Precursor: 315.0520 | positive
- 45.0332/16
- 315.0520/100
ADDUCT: [M+H]+
FORMULA: C12H9F3N4OS
PRECURSOR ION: C12H10F3N4OS+
SMILES: COCc1nn2c(-c3ccc(C(F)(F)F)cc3)nnc2s1
INSTRUMENT: Orbitrap ID-X
COLLISION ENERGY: NCE 20
